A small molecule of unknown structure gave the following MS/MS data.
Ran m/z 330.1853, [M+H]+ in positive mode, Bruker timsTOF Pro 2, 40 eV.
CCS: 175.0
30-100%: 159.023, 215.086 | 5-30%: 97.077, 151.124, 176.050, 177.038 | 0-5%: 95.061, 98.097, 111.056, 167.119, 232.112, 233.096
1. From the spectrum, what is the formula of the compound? C15H27N3O3S
2. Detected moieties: sulfonamide, pyrazole
3. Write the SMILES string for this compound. c1(S(=O)(=O)NC(C)C2CCOC2)c(C)nn(CC(C)C)c1C
